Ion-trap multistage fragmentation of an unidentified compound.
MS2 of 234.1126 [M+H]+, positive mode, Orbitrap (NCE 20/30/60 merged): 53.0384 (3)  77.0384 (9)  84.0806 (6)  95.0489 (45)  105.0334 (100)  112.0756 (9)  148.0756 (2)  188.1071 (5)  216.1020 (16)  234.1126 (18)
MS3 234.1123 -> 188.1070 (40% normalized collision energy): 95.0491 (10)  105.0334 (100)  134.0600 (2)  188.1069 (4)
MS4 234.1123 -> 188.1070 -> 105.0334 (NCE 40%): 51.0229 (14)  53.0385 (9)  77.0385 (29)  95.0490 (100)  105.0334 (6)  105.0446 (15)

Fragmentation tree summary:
C13H16NO3+ -(CH2O2)-> C12H14NO+ -(C5H9N)-> C7H5O+
FORMULA: C13H15NO3
SMILES: O=C(O)C1CCCN(C(=O)c2ccccc2)C1
